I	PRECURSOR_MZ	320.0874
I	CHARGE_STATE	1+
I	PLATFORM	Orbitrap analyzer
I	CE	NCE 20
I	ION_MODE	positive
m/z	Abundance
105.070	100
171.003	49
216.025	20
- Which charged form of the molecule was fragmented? [M+H]+
- Neutral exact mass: 319.0798
- What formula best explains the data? C17H18ClNOS
- Precursor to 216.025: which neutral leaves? C8H8
- What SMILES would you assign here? c1cc(SC(C)C(=O)NC(C)c2ccccc2)ccc1Cl
